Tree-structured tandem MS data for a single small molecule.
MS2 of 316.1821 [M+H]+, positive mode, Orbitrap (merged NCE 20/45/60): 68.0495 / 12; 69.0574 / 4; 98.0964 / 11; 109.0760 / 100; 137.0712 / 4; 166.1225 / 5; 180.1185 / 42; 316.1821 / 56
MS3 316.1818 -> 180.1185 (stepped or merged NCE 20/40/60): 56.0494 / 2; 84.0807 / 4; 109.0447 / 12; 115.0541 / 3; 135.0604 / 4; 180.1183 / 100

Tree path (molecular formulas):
C18H23FN3O+ -(C7H8N2O)-> C11H15FN+
Formula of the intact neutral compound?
C18H22FN3O
Connectivity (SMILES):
c1cccc(F)c1C1CCN(C(=O)Cc2c(C)n[nH]c2C)CC1
